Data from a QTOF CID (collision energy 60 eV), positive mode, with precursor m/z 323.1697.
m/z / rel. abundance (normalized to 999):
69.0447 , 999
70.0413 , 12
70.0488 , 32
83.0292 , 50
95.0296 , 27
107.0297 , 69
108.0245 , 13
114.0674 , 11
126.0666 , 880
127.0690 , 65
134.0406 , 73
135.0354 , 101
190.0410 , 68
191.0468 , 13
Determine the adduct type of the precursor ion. [M+H]+
MONOISOTOPIC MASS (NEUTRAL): 322.1617
Elemental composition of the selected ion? C13H22F3N4O2+
Major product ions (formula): 126.0666 C5H8N3O+
Looking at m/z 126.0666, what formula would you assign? C5H8N3O+
Precursor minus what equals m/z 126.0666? C8H14F3NO
Which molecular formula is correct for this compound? C13H21F3N4O2
Note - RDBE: 4
Groups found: amide, trifluoromethyl
Give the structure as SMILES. Cc1nn(CC(=O)N(CC(C)(C)C)CC(F)(F)F)c(=O)n1C
